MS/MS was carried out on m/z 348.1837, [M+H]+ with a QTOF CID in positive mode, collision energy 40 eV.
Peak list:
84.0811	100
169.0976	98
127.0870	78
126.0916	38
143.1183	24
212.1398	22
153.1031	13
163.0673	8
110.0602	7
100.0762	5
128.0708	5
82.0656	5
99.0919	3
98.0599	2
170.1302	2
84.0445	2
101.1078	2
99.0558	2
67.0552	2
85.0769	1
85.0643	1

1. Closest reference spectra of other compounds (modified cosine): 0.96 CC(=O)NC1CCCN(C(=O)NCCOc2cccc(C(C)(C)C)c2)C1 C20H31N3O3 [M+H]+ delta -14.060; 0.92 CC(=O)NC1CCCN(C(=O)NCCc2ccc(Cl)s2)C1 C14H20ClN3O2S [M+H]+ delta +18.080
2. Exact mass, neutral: 347.1758
3. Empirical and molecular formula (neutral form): C17H22FN5O2
4. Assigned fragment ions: 169.0976 C8H13N2O2+; 143.1183 C7H15N2O+; 127.0870 C6H11N2O+; 126.0916 C7H12NO+; 84.0811 C5H10N+
5. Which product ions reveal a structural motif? 84.0811 = tetrahydropyridinium (piperidine type)
6. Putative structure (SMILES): Fc1cccc(NCCNC(=O)N2CCCC(NC(C)=O)C2)c1C#N
7. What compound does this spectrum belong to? N-{2-[(2-cyano-3-fluorophenyl)amino]ethyl}-3-acetamidopiperidine-1-carboxamide
